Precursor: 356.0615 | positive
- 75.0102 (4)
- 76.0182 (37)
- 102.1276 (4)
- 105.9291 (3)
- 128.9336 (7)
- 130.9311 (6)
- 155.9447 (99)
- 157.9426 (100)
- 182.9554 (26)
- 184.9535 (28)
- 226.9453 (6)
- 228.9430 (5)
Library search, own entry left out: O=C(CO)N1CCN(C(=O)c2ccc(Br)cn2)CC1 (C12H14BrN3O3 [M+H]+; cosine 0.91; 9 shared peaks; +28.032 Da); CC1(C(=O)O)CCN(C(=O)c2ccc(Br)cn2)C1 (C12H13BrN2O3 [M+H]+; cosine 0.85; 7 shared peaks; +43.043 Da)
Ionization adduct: [M+H]+
Which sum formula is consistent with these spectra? C14H18BrN3O3
What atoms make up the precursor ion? C14H19BrN3O3+
Can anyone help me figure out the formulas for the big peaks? 226.9453 C7H4BrN2O2+; 182.9554 C6H4BrN2+; 102.1276 C6H16N+
In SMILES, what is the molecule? CCCN(CCC)C(=O)Cn1c(=O)oc2cc(Br)cnc21
Proposed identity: 2-{6-bromo-2-oxo-2H,3H-[1,3]oxazolo[4,5-b]pyridin-3-yl}-N,N-dipropylacetamide
MS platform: Bruker timsTOF Pro 2
Energy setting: 60 eV
Collision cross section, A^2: 173.7
